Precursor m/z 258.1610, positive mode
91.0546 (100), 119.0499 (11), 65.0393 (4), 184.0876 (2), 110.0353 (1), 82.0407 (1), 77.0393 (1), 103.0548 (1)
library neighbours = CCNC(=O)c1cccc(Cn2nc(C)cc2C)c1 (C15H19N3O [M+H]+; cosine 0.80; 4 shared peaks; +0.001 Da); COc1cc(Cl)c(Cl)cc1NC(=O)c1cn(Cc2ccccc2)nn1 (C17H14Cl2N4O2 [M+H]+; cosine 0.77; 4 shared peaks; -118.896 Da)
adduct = [M+H]+
neutral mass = 257.1528
candidate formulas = C7H21ClFN7 (+2.4 ppm), C15H19N3O (+3.5 ppm), C8H16FN9 (+9.5 ppm); 9 CHNOPSFCl formulas within 10 ppm
formula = C15H19N3O
fragments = 119.0499 C8H7O+; 91.0546 C7H7+
smiles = C(C)C(C)n1nccc1NC(=O)c1cccc(C)c1
instrument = Bruker timsTOF Pro 2
collision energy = 60 eV
ccs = 165.5
